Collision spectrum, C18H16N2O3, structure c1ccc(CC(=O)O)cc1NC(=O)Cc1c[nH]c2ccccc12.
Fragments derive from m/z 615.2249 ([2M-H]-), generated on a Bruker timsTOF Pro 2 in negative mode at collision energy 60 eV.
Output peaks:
106.0662 (168)  128.0511 (43)  130.0662 (361)  263.1190 (999)
Ion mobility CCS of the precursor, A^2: 228.3
